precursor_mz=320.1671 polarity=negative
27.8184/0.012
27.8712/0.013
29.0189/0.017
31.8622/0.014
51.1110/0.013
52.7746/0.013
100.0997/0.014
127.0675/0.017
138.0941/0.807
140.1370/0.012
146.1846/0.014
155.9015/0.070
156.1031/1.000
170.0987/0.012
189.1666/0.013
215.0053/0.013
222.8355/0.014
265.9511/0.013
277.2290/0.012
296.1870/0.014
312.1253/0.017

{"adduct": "[M-H]-", "formula": "C18H24FNO3", "precursor_ion": "C18H23FNO3-", "fragments": "156.1031 C8H14NO2-", "smiles": "CC(CC(=O)N1CCCCC1CCC(=O)O)c1cccc(F)c1", "instrument": "Bruker timsTOF Pro 2", "collision_energy": "40 eV", "ccs": "187.2"}
